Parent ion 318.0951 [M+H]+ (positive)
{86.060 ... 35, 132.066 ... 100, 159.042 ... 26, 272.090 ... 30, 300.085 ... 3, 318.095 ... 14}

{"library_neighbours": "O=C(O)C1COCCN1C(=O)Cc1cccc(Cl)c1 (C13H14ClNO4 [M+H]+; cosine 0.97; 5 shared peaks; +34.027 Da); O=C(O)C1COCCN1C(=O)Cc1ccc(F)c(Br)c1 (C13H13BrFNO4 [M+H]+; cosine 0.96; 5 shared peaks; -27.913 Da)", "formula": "C14H14F3NO4", "smiles": "O=C(O)C1COCCN1C(=O)Cc1ccc(C(F)(F)F)cc1", "instrument": "Bruker timsTOF Pro 2", "collision_energy": "20 eV", "ccs": "169.3"}
